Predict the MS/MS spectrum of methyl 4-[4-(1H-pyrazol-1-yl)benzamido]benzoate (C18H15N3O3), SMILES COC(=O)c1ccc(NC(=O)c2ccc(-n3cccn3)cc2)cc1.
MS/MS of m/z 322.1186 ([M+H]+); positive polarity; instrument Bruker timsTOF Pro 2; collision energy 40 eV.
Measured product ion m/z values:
mz <- c(171.0559, 143.0607, 116.0500, 122.0612, 145.0759, 150.0561, 118.0654)
intensity <- c(100, 22, 9, 4, 4, 3, 2)
ion <- c("C10H7N2O+", "C9H7N2+", NA, "C7H8NO+", "C9H9N2+", "C8H8NO2+", NA)
CCS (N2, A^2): 181.7
